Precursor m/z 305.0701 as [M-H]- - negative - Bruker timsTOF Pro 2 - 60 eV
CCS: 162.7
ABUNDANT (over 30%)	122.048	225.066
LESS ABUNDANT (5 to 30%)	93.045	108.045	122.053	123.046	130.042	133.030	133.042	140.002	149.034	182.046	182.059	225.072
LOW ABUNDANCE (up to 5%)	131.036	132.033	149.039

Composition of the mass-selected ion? C15H14ClN2O3-
How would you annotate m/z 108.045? C6H6NO-
Which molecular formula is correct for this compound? C15H15ClN2O3
What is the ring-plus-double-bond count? 9
Deduced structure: COc1cccc(Cl)c1CC(=O)Nc1c[nH]c(=O)c(C)c1
